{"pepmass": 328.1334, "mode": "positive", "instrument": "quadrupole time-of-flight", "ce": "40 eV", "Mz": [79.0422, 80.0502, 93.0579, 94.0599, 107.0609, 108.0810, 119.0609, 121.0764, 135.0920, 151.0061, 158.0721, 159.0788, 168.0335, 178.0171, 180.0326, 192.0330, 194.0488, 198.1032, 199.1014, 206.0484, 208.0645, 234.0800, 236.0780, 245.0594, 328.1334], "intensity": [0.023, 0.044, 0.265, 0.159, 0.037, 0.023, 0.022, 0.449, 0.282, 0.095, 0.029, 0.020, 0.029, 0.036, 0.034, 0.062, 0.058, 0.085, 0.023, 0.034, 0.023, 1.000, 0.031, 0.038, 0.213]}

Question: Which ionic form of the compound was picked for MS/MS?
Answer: [M+H]+
Question: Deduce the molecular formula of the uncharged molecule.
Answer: C17H18ClN5
Question: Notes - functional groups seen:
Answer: nitrile, pyridine, piperazine, aryl chloride
Question: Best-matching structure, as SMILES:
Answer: C1C(C)N(c2ccncc2)CCN1c1nc(C)c(C#N)cc1Cl
Question: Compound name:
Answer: 5-chloro-2-methyl-6-[3-methyl-4-(pyridin-4-yl)piperazin-1-yl]pyridine-3-carbonitrile
